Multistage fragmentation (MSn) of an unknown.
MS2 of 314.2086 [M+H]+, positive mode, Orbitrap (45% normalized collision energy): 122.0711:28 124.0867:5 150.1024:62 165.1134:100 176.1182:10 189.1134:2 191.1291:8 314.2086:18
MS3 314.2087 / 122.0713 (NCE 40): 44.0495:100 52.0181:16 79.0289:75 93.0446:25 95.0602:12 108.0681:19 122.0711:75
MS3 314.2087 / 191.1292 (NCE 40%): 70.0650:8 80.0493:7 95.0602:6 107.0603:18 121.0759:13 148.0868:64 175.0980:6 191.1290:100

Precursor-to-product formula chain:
C16H24N7+, minus C10H16N4 gives C6H8N3+
C16H24N7+, minus C6H9N3 gives C10H15N4+
FORMULA: C16H23N7
SMILES: CCc1cnc(N2CCN(c3ccc(N(C)C)nn3)CC2)nc1
